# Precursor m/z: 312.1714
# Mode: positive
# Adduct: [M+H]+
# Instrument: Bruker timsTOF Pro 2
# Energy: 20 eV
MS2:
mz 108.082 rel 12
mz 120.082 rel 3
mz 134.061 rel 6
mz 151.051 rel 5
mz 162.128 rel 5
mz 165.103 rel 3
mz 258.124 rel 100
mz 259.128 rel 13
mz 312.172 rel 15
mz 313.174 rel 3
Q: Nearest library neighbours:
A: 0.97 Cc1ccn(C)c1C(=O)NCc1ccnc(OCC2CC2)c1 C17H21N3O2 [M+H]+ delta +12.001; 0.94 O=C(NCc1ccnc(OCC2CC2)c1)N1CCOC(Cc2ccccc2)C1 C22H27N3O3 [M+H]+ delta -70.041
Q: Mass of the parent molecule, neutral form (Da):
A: 311.1634
Q: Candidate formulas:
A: C11H21N9S (+0.2 ppm), C18H21N3O2 (+2.4 ppm), C17H26ClNO2 (-3.5 ppm), C13H27FNO4P (-6.6 ppm); 24 CHNOPSFCl formulas within 10 ppm
Q: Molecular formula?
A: C18H21N3O2
Q: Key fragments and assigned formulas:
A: 258.124 C14H16N3O2+, 165.103 C9H13N2O+, 151.051 C7H7N2O2+, 134.061 C8H8NO+, 108.082 C7H10N+
Q: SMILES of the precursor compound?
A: O=C(NCc1ccnc(OCC2CC2)c1)c1cccn1C1CC1
